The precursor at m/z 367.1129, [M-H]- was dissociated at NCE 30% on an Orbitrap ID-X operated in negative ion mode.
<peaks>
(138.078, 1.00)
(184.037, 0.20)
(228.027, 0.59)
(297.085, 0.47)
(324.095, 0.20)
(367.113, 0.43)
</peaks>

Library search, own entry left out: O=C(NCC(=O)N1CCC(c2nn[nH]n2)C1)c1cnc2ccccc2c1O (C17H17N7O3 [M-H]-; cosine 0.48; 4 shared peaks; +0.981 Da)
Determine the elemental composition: C15H15F3N6O2
Degree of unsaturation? 10
Resolved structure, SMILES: FC(F)(F)c1ccc(C(=O)NCC(=O)N2CCCC2c2nn[nH]n2)cc1
